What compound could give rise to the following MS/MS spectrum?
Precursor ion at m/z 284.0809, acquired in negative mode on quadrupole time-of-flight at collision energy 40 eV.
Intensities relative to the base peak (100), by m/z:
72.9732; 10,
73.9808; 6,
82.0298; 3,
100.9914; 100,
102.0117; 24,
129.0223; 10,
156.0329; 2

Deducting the [M-H]- adduct from the precursor gives 284.0809 + 1.0073 = 285.0882 Da.
Taking C12H16ClN3O3 from the 31 candidates at 10 ppm (+0.6 ppm error, RDBE 6).
Going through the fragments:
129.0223 C5H6ClN2-, loss of C7H9NO3
100.9914 C3H2ClN2-, loss of C9H13NO3
For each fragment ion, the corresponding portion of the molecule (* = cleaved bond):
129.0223 *c1c(Cl)cnn1CC
100.9914 *c1c(Cl)cnn1*
The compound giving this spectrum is 2-[1-(4-chloro-1-ethyl-1H-pyrazol-5-yl)-N-cyclobutylformamido]acetic acid, C12H16ClN3O3, SMILES CCn1ncc(Cl)c1C(=O)N(CC(=O)O)C1CCC1.
